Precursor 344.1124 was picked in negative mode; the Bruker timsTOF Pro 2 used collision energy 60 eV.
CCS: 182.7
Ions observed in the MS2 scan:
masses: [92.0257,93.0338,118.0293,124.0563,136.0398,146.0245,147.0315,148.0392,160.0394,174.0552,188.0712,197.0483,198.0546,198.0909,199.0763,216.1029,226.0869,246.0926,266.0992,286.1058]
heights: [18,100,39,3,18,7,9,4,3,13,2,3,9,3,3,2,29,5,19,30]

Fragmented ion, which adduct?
[M-H]-
Best-fit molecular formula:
C16H18F3NO4
Notes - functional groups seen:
carboxylic acid; amide; benzene ring; trifluoromethyl
Structure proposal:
O=C(O)COc1cccc(C(=O)NC2CCCCC2C(F)(F)F)c1
